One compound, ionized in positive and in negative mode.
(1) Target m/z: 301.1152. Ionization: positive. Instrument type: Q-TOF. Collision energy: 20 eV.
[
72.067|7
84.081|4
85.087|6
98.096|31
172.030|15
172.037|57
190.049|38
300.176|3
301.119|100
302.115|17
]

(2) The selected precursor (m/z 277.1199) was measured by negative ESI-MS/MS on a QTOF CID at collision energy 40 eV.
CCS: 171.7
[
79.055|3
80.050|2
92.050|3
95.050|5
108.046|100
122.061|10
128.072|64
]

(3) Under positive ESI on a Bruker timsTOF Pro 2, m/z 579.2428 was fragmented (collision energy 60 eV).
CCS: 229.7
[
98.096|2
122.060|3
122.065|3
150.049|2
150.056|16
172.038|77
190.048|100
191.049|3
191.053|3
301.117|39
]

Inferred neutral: 278.1260 from 301.1152 as [M+Na]+, 278.1272 from 277.1199 as [M-H]-, 278.1268 from 579.2428 as [2M+Na]+
{"formula": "C14H18N2O4", "fragments": "from the [M-H]- precursor, 128.072 C6H10NO2-, 122.061 C7H8NO-, 108.046 C6H6NO-, 95.050 C6H7O-, 79.055 C6H7-", "smiles": "Cc1ccn(CC(=O)NC(CC2CC2)C(=O)O)c(=O)c1", "name": "3-cyclopropyl-2-[2-(4-methyl-2-oxo-1,2-dihydropyridin-1-yl)acetamido]propanoic acid"}
